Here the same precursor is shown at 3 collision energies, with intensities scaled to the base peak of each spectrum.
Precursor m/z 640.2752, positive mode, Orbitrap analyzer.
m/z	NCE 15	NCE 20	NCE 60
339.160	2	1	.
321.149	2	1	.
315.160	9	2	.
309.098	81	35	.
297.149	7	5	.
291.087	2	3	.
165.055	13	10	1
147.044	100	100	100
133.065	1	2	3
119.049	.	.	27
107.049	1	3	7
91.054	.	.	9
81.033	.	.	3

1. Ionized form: [M+NH4]+
2. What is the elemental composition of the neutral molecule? C34H38O11
3. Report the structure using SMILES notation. O=C(CCc1ccc(O)cc1)CC(CCc1ccc(O)cc1)OC1OC(COC(=O)C=Cc2ccc(O)cc2)C(O)C(O)C1O
